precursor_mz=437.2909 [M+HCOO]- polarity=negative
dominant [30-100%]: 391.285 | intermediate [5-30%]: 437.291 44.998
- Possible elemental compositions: C24H40O4 (+0.1 ppm), C18H41N4O3P (+2.7 ppm), C25H41FS (+3.6 ppm); 10 CHNOPSFCl formulas within 5 ppm
- Predicted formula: C24H40O4
- Major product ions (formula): 391.285 C24H39O4-; 44.998 CHO2-
- Mass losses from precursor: CH2O2 (formic acid from the adduct) to 391.285
- Metabolite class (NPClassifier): Terpenoids; Steroids; Cholane steroids
- Output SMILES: C1(C(C)CCC(=O)O)CCC2C3C(O)CC4CC(O)CCC4(C)C3CCC12C
- Known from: Homo sapiens
- Which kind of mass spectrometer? Orbitrap ID-X
- Which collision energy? NCE 15/20/60 merged
